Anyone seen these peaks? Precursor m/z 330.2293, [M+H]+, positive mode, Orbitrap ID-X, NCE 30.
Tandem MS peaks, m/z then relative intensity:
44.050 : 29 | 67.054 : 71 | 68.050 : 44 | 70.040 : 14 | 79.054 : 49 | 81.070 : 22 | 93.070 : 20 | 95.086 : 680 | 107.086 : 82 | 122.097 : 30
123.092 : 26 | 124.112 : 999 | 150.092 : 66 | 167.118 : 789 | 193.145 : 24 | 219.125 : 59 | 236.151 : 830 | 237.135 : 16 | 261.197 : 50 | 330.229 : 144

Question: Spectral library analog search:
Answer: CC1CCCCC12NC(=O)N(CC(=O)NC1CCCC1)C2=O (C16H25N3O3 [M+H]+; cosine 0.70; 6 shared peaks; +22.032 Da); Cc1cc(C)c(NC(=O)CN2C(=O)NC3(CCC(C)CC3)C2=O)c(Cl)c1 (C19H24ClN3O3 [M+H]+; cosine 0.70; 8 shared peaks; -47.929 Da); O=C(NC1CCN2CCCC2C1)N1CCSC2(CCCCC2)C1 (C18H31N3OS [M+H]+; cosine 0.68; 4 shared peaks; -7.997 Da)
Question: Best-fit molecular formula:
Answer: C18H27N5O
Question: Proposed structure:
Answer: C1CCC(NC(=O)N2CC(Cn3cnnc3)C3(CCC3)C2)C12CC2
